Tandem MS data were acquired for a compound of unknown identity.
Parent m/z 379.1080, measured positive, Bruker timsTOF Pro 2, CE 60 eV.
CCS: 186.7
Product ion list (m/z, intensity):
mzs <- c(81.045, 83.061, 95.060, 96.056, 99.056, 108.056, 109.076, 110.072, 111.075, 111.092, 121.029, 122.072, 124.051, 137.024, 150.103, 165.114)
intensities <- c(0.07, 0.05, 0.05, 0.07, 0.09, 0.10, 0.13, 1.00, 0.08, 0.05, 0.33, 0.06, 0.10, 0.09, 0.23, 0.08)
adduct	[M+H]+
neutral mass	378.0998
formula	C16H18N4O5S
rdbe	10
groups	lactam; sulfonamide; benzene ring; pyrazole
smiles	Cn1nccc1N1CCCC(NS(=O)(=O)c2ccc3c(c2)OCO3)C1=O
